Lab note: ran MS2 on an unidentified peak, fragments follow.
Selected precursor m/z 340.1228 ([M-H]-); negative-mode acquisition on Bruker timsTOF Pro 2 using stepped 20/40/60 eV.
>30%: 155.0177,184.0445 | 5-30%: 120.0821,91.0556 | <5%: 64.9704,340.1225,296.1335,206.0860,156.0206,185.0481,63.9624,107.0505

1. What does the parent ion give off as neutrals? CO2 (carbon dioxide) to 296.1335
2. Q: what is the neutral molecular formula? C16H23NO5S
3. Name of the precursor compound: 2-[(4-methoxycyclohexyl)(methyl)sulfamoyl]-4-methylbenzoic acid
4. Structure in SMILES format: COC1CCC(N(C)S(=O)(=O)c2cc(C)ccc2C(=O)O)CC1
